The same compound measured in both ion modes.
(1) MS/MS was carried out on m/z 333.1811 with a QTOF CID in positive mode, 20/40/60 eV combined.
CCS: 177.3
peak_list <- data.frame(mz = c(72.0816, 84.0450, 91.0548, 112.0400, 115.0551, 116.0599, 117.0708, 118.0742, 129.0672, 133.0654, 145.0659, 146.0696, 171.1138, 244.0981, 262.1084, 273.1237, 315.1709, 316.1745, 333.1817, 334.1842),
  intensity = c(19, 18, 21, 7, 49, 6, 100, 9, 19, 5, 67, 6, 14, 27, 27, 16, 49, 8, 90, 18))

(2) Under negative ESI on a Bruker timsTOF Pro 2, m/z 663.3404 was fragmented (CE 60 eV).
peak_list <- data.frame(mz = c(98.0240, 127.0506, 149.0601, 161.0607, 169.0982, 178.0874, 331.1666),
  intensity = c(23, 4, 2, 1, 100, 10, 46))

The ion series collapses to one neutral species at 332.1738 from 333.1811 as [M+H]+, 332.1738 from 663.3404 as [2M-H]-.
- Give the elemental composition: C18H24N2O4
- Peak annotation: from the [M+H]+ precursor, 315.1709 C18H23N2O3+; 244.0981 C14H14NO3+; 145.0659 C10H9O+; 117.0708 C9H9+; 115.0551 C9H7+
- Resolved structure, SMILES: C1(=O)CC(C(=O)NCC(Cc2ccccc2)C(=O)O)CN1C(C)C
